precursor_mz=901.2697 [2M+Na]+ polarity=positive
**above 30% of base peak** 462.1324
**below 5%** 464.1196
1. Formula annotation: C19H25N3O7S
2. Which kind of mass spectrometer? Bruker timsTOF Pro 2
3. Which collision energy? 20 eV
4. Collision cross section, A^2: 278.4
